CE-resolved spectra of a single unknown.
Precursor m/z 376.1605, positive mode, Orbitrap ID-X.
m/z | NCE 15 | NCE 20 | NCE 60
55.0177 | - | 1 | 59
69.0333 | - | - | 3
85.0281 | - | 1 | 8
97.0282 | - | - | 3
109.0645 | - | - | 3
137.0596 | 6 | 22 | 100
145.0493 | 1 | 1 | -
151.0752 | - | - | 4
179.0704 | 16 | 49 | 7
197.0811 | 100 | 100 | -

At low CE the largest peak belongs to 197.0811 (C10H13O4+); by high CE, 137.0596 (C8H9O2+) is largest.
1. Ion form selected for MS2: [M+NH4]+
2. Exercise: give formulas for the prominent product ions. 197.0811 C10H13O4+, 179.0704 C10H11O3+, 137.0596 C8H9O2+, 55.0177 C3H3O+
3. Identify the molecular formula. C16H22O9
4. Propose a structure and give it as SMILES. COc1ccc(CCC(=O)O)c(OC2OC(CO)C(O)C(O)C2O)c1
